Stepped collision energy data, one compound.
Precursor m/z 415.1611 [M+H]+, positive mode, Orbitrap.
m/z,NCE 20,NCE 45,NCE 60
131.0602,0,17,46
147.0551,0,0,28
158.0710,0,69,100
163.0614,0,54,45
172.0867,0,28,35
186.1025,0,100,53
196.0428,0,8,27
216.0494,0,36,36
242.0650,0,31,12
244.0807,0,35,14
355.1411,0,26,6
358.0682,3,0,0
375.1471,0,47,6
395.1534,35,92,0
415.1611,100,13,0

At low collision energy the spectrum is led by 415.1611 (C19H18F3N8+); at high energy, 158.0710 (C9H8N3+) takes over.
Q: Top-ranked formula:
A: C19H17F3N8
Q: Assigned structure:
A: FC(F)(F)c1nnc2ccc(N3CCCN(c4cnc5ccccc5n4)CC3)nn12
